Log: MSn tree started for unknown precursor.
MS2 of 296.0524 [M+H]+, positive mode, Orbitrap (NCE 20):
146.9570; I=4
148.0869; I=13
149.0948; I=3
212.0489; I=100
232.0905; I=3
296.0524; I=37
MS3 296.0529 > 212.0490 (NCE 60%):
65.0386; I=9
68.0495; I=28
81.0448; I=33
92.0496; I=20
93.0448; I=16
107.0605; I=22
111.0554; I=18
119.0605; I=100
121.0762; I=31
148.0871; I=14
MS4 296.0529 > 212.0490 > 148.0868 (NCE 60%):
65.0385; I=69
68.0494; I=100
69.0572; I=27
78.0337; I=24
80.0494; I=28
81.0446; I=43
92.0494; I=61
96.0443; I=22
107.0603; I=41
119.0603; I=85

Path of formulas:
C12H14N3O2S2+ -(C4H4S)-> C8H10N3O2S+ -(O2S)-> C8H10N3+
{"formula": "C12H13N3O2S2", "smiles": "c1csc(S(=O)(=O)N2CCC(c3cnccn3)C2)c1"}
